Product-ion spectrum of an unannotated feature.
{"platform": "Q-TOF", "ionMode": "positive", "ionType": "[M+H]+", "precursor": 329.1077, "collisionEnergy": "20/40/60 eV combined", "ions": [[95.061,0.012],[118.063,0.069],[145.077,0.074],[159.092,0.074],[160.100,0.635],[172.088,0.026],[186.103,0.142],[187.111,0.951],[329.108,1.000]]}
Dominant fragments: 186.103 C11H12N3+; 159.092 C10H11N2+
Assign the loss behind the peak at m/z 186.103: C5H5NO2S
What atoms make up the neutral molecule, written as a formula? C16H16N4O2S
Functional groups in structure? aniline nitrogen; sulfonamide; benzene ring; pyridine; imidazole
Enter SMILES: Cc1nc(-c2cccc(NS(=O)(=O)c3cccnc3)c2)[nH]c1C
Compound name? N-[3-(4,5-dimethyl-1H-imidazol-2-yl)phenyl]pyridine-3-sulfonamide
